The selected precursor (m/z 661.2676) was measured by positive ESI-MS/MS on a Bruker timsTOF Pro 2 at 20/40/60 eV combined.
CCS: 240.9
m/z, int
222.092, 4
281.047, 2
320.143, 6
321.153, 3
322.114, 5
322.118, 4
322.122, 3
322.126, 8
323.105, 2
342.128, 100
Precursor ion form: [2M+Na]+
Write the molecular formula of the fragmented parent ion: C36H38F4N2NaO4+
Top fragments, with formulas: 222.092 C15H12NO+
Formula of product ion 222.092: C15H12NO+
Deduce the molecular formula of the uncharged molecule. C18H19F2NO2
Can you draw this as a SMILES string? Cc1ccccc1CC(=O)NC(C)c1cccc(OC(F)F)c1
